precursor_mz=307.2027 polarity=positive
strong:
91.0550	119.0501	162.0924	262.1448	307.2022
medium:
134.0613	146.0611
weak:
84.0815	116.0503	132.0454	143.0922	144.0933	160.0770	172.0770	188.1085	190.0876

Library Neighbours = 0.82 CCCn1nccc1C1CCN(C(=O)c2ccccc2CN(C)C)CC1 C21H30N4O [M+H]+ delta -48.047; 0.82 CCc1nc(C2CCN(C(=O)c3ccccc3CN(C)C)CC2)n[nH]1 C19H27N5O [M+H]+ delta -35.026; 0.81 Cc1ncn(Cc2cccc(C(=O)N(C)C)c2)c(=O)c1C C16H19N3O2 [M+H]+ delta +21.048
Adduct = [M+H]+
Formula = C17H26N2O3
Fragments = 262.1448 C15H20NO3+, 162.0924 C10H12NO+, 119.0501 C8H7O+
Smiles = CN(C)C(=O)c1ccccc1CN1CC(CO)OC(C)(C)C1
Instrument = Bruker timsTOF Pro 2
Collision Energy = stepped 20/40/60 eV
